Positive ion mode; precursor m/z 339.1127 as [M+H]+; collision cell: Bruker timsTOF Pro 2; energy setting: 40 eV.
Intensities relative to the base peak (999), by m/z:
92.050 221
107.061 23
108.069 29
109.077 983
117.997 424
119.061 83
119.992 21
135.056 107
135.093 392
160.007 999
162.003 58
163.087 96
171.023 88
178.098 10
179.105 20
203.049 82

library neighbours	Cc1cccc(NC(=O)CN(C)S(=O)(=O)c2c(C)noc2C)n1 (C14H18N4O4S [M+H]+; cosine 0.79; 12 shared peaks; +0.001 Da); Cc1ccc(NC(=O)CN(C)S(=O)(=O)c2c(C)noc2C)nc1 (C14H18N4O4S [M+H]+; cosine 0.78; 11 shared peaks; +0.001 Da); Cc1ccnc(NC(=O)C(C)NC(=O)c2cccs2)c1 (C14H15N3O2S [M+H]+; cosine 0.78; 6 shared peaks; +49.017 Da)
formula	C14H18N4O4S
fragments	163.087 C9H11N2O+; 160.007 C5H6NO3S+; 135.093 C8H11N2+; 135.056 C7H7N2O+; 119.061 C7H7N2+; 117.997 C3H4NO2S+; 109.077 C6H9N2+; 92.050 C6H6N+
groups	amide, sulfonamide, pyridine
smiles	Cc1cccc(NC(=O)C(C)NS(=O)(=O)c2c(C)noc2C)n1
name	2-(3,5-dimethyl-1,2-oxazole-4-sulfonamido)-N-(6-methylpyridin-2-yl)propanamide
